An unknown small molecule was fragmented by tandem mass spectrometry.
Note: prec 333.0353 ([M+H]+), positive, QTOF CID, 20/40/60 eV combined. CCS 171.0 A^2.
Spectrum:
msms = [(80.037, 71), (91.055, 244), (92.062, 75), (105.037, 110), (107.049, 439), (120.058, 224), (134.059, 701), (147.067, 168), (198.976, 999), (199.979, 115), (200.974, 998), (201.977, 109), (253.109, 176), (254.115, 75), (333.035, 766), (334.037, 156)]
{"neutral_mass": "332.0273", "precursor_ion": "C14H14BrN4O+", "fragments": "198.976 C8H8BrO+; 134.059 C8H8NO+; 107.049 C7H7O+", "diagnostic_ions": "107.049 = hydroxybenzyl, 91.055 = benzyl/tropylium", "formula": "C14H13BrN4O", "rdbe": "10", "groups": "methoxy, aniline nitrogen, benzene ring, pyridine, pyrazole, aryl bromide", "smiles": "C(Nc1cnc2[nH]ncc2c1)c1ccc(OC)cc1Br", "name": "N-[(2-bromo-4-methoxyphenyl)methyl]-1H-pyrazolo[3,4-b]pyridin-5-amine"}
